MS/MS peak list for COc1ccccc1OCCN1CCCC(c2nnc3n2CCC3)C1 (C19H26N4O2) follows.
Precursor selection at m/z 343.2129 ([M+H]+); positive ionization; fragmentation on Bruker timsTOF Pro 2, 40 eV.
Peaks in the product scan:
m=110.0719 i=57; m=136.0877 i=69; m=162.1034 i=41; m=164.1185 i=69; m=176.1191 i=59; m=194.1185 i=100;
m=219.1614 i=44; m=343.2140 i=44
Ion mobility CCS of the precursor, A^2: 181.5
